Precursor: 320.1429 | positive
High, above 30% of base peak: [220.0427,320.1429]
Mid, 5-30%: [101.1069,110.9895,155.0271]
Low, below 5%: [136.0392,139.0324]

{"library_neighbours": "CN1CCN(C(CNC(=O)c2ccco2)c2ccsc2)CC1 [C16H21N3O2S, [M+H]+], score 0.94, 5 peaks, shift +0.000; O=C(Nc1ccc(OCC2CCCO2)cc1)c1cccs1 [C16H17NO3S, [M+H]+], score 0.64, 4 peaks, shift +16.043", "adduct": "[M+H-H2O]+", "neutral_mass": "337.1460", "formula": "C16H23N3O3S", "fragments": "220.0427 C11H10NO2S+; 155.0271 C6H7N2OS+; 139.0324 C6H7N2S+; 110.9895 C5H3OS+; 101.1069 C5H13N2+", "groups": "lactam, tertiary amine, sulfonamide, benzene ring, piperazine", "smiles": "CCN1CCN(S(=O)(=O)c2ccc(N3CCCC3=O)cc2)CC1", "instrument": "Orbitrap ID-X", "collision_energy": "NCE 20"}
